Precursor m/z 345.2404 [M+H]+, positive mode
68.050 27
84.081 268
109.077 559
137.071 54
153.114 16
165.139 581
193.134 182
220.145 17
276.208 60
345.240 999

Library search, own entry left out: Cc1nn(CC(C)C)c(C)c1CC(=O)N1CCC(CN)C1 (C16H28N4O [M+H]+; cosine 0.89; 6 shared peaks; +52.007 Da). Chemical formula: C18H28N6O. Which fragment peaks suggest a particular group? 84.081 = tetrahydropyridinium (piperidine type). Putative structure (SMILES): Cc1nn(CC(C)C)c(C)c1CC(=O)N1CCCC(n2cncn2)C1. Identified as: 2-[3,5-dimethyl-1-(2-methylpropyl)-1H-pyrazol-4-yl]-1-[3-(1H-1,2,4-triazol-1-yl)piperidin-1-yl]ethan-1-one. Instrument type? Bruker timsTOF Pro 2. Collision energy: 20/40/60 eV combined. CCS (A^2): 185.7.
